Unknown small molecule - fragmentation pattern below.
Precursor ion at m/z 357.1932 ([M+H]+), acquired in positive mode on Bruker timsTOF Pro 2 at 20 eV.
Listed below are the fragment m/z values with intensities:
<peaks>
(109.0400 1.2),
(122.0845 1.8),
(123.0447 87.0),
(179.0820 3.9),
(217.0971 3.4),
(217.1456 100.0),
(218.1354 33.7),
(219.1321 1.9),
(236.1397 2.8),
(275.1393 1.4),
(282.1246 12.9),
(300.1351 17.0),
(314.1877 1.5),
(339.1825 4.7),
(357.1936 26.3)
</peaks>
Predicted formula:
C19H24N4O3
Structure, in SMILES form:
Cc1cc(C(=O)NC2CCC(=O)N(C3CC3)C2c2ccnn2C)c(C)o1
